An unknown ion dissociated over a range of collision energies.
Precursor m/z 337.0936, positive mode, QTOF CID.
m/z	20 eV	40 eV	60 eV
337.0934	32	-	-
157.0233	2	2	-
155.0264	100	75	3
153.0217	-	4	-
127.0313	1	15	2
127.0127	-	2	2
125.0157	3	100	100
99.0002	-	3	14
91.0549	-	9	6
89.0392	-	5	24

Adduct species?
[M+H]+
Interpreted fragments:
155.0264 C8H8ClO+
Elemental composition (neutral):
C14H16ClF3N2O2
Output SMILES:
COc1ccc(Cl)cc1CN1CC(C(N)=O)C(C(F)(F)F)C1
